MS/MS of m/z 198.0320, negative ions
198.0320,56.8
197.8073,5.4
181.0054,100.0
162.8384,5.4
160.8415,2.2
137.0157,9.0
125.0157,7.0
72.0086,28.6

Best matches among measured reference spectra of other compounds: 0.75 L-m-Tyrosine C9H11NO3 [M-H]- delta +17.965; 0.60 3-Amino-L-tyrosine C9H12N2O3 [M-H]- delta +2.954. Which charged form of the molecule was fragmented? [M-H]-. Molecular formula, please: C9H10ClNO2. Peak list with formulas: 181.0054 C9H6ClO2-; 137.0157 C8H6Cl-; 125.0157 C7H6Cl-; 72.0086 C2H2NO2-. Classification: Organic acids and derivatives > Carboxylic acids and derivatives > Amino acids, peptides, and analogues. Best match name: Fenclonine. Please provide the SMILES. NC(Cc1ccc(Cl)cc1)C(=O)O. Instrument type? Orbitrap ID-X. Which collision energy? 20% (normalized).
